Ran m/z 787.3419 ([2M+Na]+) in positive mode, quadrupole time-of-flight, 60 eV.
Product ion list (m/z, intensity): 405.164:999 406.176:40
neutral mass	382.1753
formula	C19H22N6O3
